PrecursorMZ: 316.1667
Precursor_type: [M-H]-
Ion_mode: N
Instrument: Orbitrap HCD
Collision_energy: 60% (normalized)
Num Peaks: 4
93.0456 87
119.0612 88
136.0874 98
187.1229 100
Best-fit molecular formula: C17H23N3O3. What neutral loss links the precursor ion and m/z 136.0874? C10H12O3. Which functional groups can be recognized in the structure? carboxylic acid, amide, pyridine, piperazine. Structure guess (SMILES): CC(=O)N1CCN(c2cccc(C(=O)O)n2)CC12CCCCC2.
